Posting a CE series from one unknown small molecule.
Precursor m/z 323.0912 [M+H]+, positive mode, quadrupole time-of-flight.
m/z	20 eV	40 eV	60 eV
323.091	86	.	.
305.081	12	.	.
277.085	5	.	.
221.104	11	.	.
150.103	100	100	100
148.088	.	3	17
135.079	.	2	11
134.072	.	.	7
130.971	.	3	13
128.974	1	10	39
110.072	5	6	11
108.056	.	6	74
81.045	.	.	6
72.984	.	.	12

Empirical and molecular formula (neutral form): C14H15ClN4O3. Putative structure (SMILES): Cn1ccc(N2CCCC(NC(=O)c3ccc(Cl)o3)C2=O)n1.
